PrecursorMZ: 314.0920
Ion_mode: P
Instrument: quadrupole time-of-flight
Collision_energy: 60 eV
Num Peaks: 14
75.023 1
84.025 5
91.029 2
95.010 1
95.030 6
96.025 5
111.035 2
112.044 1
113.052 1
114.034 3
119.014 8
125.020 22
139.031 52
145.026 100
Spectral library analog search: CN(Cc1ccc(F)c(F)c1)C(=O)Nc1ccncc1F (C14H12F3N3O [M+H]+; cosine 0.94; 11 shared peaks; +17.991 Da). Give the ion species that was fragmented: [M+H]+. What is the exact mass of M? 313.0838. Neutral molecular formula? C14H11F4N3O. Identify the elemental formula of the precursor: C14H12F4N3O+. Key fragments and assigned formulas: 145.026 C7H4F3+; 139.031 C6H4FN2O+; 125.020 C7H3F2+; 95.030 C6H4F+. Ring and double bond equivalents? 9. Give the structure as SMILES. CN(Cc1cc(F)c(F)c(F)c1)C(=O)Nc1ccncc1F.
